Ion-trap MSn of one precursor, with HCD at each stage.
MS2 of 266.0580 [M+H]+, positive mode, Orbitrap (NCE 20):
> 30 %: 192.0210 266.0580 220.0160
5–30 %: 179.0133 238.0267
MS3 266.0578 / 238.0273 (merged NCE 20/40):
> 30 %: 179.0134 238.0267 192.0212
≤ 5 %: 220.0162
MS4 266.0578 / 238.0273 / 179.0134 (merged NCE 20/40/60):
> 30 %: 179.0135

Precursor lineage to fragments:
C13H13ClNO3+, minus C2H4 gives C11H9ClNO3+, minus C2H3O2 gives C9H6ClNO+
{"formula": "C13H12ClNO3", "smiles": "CCOC(=O)COc1ccc(Cl)c2cccnc12"}
